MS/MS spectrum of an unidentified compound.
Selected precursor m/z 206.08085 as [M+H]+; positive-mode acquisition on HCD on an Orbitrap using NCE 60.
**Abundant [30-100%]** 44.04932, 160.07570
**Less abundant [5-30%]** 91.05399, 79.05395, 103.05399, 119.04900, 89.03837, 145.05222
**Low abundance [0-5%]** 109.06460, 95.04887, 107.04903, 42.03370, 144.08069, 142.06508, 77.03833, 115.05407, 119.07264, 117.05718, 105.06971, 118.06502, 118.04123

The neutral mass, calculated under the [M+H]+ assumption, is 206.08085 - 1.0073 = 205.0736 Da.
Of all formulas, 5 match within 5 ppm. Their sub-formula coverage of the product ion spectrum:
C9H13F2NS -0.5 ppm, 54%
C11H11NO3 -1.6 ppm, 100%
C6H12ClN5O +2.6 ppm, 54%
C5H12N5O2P +3.5 ppm, 73%
C6H11F4NO2 +4.8 ppm, 38%
Flag: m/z 160.07570 has no C5H12N5O2P-derived formula; C11H11NO3 gives C10H10NO+.
Record: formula C11H11NO3; mass accuracy -1.6 ppm; RDBE 7; chosen by fragment support.
Interpreting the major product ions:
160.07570 C10H10NO+, loss of formic acid (or H2O + CO) (CH2O2)
119.04900 C8H7O+, loss of C3H5NO2
103.05399 C8H7+, loss of C3H5NO3
91.05399 C7H7+, loss of C4H5NO3; benzyl/tropylium
89.03837 C7H5+, loss of C4H7NO3
79.05395 C6H7+, loss of C5H5NO3
44.04932 C2H6N+, loss of C9H6O3
The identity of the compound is CN1CC(C(=O)O)c2ccccc2C1=O, formula C11H11NO3.
